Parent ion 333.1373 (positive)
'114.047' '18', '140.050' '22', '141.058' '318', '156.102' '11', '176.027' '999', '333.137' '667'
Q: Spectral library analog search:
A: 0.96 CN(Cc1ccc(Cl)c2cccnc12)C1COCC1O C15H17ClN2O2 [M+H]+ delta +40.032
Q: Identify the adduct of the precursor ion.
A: [M+H]+
Q: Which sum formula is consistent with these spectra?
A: C18H21ClN2O2
Q: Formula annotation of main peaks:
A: 176.027 C10H7ClN+; 141.058 C10H7N+
Q: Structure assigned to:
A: 2-{1-[(5-chloroquinolin-8-yl)methyl]azepan-4-yl}acetic acid
Q: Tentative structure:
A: O=C(O)CC1CCCN(Cc2ccc(Cl)c3cccnc23)CC1
Q: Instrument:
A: Bruker timsTOF Pro 2
Q: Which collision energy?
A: stepped 20/40/60 eV
Q: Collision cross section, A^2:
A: 174.7
